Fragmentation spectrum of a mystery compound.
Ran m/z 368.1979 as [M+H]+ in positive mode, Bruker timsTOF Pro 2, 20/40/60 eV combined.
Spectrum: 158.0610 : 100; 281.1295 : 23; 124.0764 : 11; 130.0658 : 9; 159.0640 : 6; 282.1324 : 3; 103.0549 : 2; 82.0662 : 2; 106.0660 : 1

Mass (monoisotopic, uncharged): 367.1896. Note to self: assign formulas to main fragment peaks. 281.1295 C17H17N2O2+, 158.0610 C10H8NO+, 124.0764 C7H10NO+. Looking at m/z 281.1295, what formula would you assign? C17H17N2O2+. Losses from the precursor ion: C4H9NO (morpholine) to 281.1295. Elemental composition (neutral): C21H25N3O3. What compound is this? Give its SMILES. Cc1ccc(C(CNC(=O)c2c(C)[nH]c3ccccc23)N2CCOCC2)o1.
